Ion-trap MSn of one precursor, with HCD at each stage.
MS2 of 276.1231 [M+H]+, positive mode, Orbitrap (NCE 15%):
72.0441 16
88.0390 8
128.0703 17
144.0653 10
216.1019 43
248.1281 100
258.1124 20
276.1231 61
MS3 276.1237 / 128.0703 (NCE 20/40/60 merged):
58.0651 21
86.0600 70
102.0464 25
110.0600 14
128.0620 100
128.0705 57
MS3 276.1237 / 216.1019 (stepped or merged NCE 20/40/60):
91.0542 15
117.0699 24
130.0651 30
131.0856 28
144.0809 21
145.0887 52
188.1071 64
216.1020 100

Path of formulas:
C15H18NO4+, minus C9H8O2 gives C6H10NO2+
C15H18NO4+, minus C2H4O2 gives C13H14NO2+
{"formula": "C15H17NO4", "name": "2-(4-{bicyclo[4.2.0]octa-1,3,5-triene-7-carbonyl}morpholin-2-yl)acetic acid", "smiles": "O=C(O)CC1CN(C(=O)C2Cc3ccccc32)CCO1"}
